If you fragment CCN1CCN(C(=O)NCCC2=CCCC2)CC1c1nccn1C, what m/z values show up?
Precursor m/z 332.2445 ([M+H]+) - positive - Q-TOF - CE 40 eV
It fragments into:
83.060 44 C4H7N2+
84.068 15 C4H8N2+
84.081 20 C5H10N+
95.085 5 C7H11+
99.092 4 C5H11N2+
111.056 27 C5H7N2O+
111.092 43 C6H11N2+
113.108 100 C6H13N2+
155.106 10 C7H13N3O+
156.113 13 C7H14N3O+
168.114 18 C8H14N3O+
250.191 5 C14H24N3O+
Ion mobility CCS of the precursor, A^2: 181.2
